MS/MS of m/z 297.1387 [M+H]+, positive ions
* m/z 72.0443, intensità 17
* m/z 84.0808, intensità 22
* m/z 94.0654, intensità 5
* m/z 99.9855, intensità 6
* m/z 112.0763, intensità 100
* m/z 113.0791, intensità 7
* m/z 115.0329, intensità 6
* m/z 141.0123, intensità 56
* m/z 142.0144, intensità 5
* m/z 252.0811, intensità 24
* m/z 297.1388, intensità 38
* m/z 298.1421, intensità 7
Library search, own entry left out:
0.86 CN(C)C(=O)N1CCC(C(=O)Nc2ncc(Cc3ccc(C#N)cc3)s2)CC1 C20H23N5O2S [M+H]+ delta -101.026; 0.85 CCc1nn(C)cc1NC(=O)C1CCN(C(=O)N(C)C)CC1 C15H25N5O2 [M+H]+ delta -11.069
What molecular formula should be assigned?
C13H20N4O2S
Losses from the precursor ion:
C2H7N (dimethylamine or ethylamine) to 252.0811
Groups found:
amide, urea, piperidine
Molecular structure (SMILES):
Cc1cc(NC(=O)C2CCN(C(=O)N(C)C)CC2)sn1
Instrument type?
Bruker timsTOF Pro 2
Energy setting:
stepped 20/40/60 eV
Collision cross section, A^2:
165.9
